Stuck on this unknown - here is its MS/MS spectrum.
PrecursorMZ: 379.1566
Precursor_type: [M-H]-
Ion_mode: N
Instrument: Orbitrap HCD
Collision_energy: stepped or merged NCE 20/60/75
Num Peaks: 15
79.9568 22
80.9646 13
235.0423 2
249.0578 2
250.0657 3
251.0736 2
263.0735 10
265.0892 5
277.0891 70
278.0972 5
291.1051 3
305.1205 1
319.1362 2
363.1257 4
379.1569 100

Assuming [M-H]-, what neutral mass results? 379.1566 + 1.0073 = 380.1639 Da.
49 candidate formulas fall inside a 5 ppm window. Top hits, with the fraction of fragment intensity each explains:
C13H25FN6O4S -0.9 ppm, 97%
C16H24N6O3S +2.1 ppm, 98%
C20H28O5S -4.9 ppm, 100%
Result: C20H28O5S (-4.9 ppm, RDBE 7). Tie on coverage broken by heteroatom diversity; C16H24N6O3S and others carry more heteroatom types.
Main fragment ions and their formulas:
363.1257 C19H23O5S-, loss of CH4
278.0972 C15H18O3S-, loss of C5H9O2
277.0891 C15H17O3S-, loss of C5H10O2
265.0892 C14H17O3S-, loss of C6H10O2
263.0735 C14H15O3S-, loss of C6H12O2
80.9646 HO3S-, loss of C20H26O2
79.9568 O3S-, loss of C20H27O2; SO3 radical anion
Give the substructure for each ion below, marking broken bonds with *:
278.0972 *CC1(C)c2cc(S(=O)(=O)O)c(C(C)C)cc2CCC1*
277.0891 *CC1(C)c2cc(S(=O)(=O)O)c(C(C)C)cc2CCC1*
265.0892 *C1CCc2cc(C(C)C)c(S(=O)(=O)O)cc2C1(*)C
263.0735 *C1CCc2cc(C(C)C)c(S(=O)(=O)O)cc2C1(*)C
What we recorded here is Ecabet, with formula C20H28O5S and SMILES CC(C)c1cc2c(cc1S(=O)(=O)O)C1(C)CCCC(C)(C(=O)O)C1CC2.
Class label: Lipids and lipid-like molecules > Prenol lipids > Diterpenoids
